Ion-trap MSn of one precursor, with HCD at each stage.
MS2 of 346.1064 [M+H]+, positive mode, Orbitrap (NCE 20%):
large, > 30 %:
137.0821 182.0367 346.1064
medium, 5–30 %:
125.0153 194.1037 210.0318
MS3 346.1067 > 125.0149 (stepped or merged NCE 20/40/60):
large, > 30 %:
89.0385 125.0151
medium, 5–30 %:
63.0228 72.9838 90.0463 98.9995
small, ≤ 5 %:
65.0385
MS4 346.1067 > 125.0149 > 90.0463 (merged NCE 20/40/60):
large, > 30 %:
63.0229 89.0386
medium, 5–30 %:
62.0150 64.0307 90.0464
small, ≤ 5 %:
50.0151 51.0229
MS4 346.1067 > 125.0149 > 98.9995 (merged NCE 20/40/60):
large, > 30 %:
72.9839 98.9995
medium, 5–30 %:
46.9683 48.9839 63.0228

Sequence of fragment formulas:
C16H17ClN5O2+ -(C9H11N5O2)-> C7H6Cl+ -(Cl)-> C7H6+
C16H17ClN5O2+ -(C9H11N5O2)-> C7H6Cl+ -(C2H2)-> C5H4Cl+
Q: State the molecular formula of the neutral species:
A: C16H16ClN5O2
Q: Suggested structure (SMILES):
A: CCn1cc(-c2noc(CNC(=O)Cc3ccccc3Cl)n2)cn1
